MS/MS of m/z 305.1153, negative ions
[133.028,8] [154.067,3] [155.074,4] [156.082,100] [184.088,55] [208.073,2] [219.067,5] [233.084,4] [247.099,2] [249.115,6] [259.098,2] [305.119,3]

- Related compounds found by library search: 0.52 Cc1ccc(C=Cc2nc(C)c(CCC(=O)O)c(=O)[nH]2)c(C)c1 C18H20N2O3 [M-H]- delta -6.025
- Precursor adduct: [M-H]-
- Write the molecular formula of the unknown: C16H14N6O
- Identify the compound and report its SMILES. O=C(Nc1cncnc1)c1nnn(-c2ccccc2)c1C1CC1
- Structure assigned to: 5-cyclopropyl-1-phenyl-N-(pyrimidin-5-yl)-1H-1,2,3-triazole-4-carboxamide
- Instrument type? Bruker timsTOF Pro 2
- Energy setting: 20 eV
- Collision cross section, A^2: 189.6
